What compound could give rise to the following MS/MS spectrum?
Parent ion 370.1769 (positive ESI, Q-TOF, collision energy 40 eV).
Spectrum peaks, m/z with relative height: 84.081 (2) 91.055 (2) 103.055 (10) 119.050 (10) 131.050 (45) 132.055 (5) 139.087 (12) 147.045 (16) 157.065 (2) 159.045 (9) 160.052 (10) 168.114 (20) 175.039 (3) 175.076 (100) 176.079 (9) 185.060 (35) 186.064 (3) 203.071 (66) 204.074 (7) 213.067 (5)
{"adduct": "[M+H]+", "formula": "C20H23N3O4", "smiles": "Cc1noc(C2CCCN(C(=O)C3CC3c3ccc4c(c3)OCCO4)C2)n1"}
